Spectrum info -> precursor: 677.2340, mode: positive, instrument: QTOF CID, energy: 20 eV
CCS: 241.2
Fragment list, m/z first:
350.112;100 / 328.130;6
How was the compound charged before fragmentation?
[2M+Na]+
Elemental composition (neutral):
C17H17N3O4
